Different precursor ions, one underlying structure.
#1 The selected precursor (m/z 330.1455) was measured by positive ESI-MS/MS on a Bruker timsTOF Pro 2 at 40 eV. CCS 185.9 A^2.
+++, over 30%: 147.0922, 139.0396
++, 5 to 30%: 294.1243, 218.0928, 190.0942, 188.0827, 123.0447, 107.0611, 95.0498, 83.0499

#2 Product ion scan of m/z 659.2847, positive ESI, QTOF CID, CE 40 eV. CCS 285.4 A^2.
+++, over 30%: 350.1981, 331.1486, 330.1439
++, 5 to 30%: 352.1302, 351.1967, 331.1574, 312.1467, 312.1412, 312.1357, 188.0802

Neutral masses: 329.1382 from 330.1455 as [M+H]+, 329.1387 from 659.2847 as [2M+H]+.
Assigned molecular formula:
C17H19N3O4
Note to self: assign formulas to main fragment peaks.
from the [M+H]+ precursor, 294.1243 C17H16N3O2+; 147.0922 C9H11N2+; 139.0396 C7H7O3+; 123.0447 C7H7O2+; 107.0611 C6H7N2+
Top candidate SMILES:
Cc1cc(CO)oc1C(=O)NC1CCCN(c2cccnc2)C1=O
